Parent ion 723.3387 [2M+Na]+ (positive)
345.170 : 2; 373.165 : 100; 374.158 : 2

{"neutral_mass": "350.1754", "formula": "C17H23FN4O3", "precursor_ion": "C34H46F2N8NaO6+", "smiles": "O=C(CN1CCCCC(O)C1=O)N1CCN(c2ncccc2F)CC1", "instrument": "Bruker timsTOF Pro 2", "collision_energy": "20/40/60 eV combined", "ccs": "265.4"}
